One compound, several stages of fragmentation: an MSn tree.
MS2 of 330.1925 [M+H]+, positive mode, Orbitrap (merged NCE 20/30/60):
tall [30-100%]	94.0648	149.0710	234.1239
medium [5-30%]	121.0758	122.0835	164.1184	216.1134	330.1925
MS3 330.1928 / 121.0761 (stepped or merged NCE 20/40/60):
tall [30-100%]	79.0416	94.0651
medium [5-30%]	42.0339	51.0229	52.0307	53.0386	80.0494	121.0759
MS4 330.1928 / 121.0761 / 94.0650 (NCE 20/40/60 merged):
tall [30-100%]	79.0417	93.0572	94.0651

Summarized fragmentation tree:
C17H24N5O2+, minus C10H15N3O2 gives C7H9N2+, minus CHN gives C6H8N+
From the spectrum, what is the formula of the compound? C17H23N5O2
Suggested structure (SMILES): c1(C(=O)NC2CCOC2c2cnn(C)c2C)ccnc(N(C)C)c1
